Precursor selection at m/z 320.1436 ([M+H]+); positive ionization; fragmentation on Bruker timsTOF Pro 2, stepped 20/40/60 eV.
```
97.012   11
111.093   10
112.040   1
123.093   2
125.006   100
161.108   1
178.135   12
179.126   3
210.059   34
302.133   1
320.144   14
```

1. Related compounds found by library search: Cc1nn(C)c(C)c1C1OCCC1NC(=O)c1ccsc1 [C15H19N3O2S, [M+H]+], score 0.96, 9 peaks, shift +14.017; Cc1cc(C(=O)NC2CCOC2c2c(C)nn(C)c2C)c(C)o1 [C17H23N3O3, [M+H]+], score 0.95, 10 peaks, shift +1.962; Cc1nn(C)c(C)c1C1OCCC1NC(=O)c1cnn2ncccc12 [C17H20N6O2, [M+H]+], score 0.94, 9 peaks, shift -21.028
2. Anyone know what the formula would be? C16H21N3O2S
3. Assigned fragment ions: 210.059 C10H12NO2S+; 178.135 C10H16N3+; 125.006 C6H5OS+; 111.093 C6H11N2+; 97.012 C5H5S+
4. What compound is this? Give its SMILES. Cc1cscc1C(=O)NC1CCOC1c1c(C)nn(C)c1C
